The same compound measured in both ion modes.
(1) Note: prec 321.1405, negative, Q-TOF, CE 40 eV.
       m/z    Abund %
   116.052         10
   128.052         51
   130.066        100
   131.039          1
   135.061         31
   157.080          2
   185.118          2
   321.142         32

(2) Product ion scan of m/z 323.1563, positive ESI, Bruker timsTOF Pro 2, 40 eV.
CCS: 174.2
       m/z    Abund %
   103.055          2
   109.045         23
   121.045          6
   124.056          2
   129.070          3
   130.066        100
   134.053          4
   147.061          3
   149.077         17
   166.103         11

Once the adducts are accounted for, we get 322.1478 from 321.1405 as [M-H]-; 322.1490 from 323.1563 as [M+H]+.
{"formula": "C20H19FN2O", "fragments": "from the [M-H]- precursor, 135.061 C9H8F-; 130.066 C9H8N-", "smiles": "O=C(Cc1c[nH]c2ccccc12)NCC1(c2cccc(F)c2)CC1"}
